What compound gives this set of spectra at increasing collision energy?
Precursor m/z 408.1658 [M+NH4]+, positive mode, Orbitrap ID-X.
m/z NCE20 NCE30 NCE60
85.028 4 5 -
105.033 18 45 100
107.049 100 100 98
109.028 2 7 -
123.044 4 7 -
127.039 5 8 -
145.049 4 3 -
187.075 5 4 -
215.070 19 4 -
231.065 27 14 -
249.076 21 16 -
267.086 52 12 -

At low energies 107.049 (C7H7O+) dominates the spectrum; 105.033 (C7H5O+) does so at high energies.
What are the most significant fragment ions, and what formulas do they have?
267.086 C13H15O6+; 249.076 C13H13O5+; 231.065 C13H11O4+; 215.070 C13H11O3+; 107.049 C7H7O+; 105.033 C7H5O+
Assigned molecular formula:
C20H22O8
Is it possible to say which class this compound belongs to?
Carbohydrates and carbohydrate conjugates
NP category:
Shikimates and Phenylpropanoids; Phenolic acids (C6-C1)
Tentative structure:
C1(O)C(Oc2ccccc2CO)OC(COC(=O)c2ccccc2)C(O)C1O
So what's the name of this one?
Populin
Source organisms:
Populus tremuloides, Populus tremula and others
